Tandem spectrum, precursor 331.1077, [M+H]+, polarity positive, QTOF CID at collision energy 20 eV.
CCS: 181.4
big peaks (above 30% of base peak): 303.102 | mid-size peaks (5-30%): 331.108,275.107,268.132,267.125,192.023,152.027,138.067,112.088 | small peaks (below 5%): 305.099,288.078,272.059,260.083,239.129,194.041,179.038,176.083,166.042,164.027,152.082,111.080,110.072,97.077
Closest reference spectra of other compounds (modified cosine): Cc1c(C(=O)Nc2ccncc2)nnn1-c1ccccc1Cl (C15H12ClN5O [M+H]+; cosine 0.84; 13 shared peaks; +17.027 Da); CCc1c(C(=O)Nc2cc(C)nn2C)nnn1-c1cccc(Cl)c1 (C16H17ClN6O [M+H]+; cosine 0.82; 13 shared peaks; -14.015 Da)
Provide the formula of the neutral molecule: C15H15ClN6O
Which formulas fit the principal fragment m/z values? 112.088 C5H10N3+; 110.072 C5H8N3+
Ring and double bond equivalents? 11
Enter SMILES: Cc1cc(NC(=O)c2nnn(-c3ccccc3Cl)c2C)n(C)n1
